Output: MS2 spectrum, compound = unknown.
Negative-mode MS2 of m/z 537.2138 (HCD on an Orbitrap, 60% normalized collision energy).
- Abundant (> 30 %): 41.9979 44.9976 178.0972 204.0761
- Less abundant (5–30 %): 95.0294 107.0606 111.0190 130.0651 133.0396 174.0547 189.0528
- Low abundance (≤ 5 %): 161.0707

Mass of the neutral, [M+HCOO]- basis: 537.2138 - 44.9982 = 492.2156 Da
Formula: C27H29FN4O4, -3.4 ppm, RDBE 15 (one of 138 candidates at 5 ppm).
Which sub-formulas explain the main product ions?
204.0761 C10H10N3O2-, loss of C18H20FNO4
178.0972 C9H12N3O-, loss of C19H18FNO5
130.0651 C9H8N-, loss of C19H22FN3O6
95.0294 C6H4F-, loss of C22H26N4O6
41.9979 CNO-, loss of C27H30FN3O5; cyanate
Output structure N(Cc1ccccn1)C(=O)C(C)NC(=O)N1CCc2cc(OC)c(OC)cc2C1c1ccc(F)cc1, formula C27H29FN4O4.
